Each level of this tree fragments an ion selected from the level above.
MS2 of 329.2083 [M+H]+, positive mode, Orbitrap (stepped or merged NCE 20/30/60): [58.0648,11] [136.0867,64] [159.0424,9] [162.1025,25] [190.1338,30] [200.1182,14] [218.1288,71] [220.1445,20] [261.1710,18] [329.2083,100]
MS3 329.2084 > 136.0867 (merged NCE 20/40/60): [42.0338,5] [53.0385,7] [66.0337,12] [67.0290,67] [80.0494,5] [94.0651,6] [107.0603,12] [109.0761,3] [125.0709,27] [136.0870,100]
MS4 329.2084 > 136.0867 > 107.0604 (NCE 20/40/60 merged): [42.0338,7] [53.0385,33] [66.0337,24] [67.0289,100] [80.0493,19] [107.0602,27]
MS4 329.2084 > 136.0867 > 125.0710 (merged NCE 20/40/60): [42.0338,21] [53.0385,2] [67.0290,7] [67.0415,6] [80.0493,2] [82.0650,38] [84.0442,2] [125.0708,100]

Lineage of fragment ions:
C17H25N6O+ -(C10H15N3O)-> C7H10N3+ -(CH3N)-> C6H7N2+
{"formula": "C17H24N6O", "smiles": "Cc1cc(C)nc(N2CCC(C(=O)NCCn3cccn3)CC2)n1"}
